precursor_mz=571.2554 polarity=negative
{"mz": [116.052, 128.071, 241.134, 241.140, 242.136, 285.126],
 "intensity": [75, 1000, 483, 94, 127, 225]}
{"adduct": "[2M-H]-", "formula": "C16H18N2O3", "fragments": "285.126 C16H17N2O3-, 241.134 C15H17N2O-, 128.071 C6H10NO2-, 116.052 C8H6N-", "smiles": "O=C(O)C1CCCN(C(=O)Cn2ccc3ccccc32)C1", "name": "1-[2-(1H-indol-1-yl)acetyl]piperidine-3-carboxylic acid", "instrument": "Bruker timsTOF Pro 2", "collision_energy": "60 eV", "ccs": "235.5"}
